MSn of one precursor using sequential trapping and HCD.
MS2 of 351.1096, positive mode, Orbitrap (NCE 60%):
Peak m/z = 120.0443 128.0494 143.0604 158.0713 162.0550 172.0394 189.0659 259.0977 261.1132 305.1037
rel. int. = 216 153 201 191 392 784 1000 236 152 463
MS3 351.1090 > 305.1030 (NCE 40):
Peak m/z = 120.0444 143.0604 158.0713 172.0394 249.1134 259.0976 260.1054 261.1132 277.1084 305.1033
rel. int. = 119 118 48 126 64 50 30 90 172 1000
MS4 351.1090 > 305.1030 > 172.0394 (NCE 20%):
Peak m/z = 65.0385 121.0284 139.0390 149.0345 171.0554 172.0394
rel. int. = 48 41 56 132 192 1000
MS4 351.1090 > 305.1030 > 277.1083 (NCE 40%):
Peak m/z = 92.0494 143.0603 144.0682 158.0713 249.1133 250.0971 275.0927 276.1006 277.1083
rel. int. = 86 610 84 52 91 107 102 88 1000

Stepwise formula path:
C18H15N4O4+ -(CH2O2)-> C17H13N4O2+ -(CO)-> C16H13N4O+
{"adduct": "[M+H]+", "formula": "C18H14N4O4", "smiles": "N(c1cccc(C(=O)O)c1)c1nccc(Nc2ccc(C(=O)O)cc2)n1"}
